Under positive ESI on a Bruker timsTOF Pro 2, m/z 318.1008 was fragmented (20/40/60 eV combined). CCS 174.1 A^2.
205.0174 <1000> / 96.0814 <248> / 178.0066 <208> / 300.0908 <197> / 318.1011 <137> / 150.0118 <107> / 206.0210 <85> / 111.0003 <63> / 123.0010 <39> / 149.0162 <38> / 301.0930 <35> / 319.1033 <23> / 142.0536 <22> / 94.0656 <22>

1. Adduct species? [M+H]+
2. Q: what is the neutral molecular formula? C16H16ClN3O2
3. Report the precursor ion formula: C16H17ClN3O2+
4. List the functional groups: amide, alcohol, benzene ring, pyrrolidine, pyrazole, aryl chloride
5. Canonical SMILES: O=C(c1c[nH]nc1-c1cccc(Cl)c1)N1CC(O)C2(CC2)C1
